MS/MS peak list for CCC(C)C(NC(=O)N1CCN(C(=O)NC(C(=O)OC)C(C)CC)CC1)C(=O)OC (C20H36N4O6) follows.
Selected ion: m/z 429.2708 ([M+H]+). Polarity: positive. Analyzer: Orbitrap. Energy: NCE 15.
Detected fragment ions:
LARGE (>30%): 87.0912 [C4H11N2+]. MEDIUM (5-30%): 369.2496 [C18H33N4O4+] 397.2447 [C19H33N4O5+] 258.1806 [C12H24N3O3+]. SMALL (<5%): 337.2229 [C17H29N4O3+] 198.1599 [C10H20N3O+] 429.2699 [C20H37N4O6+].
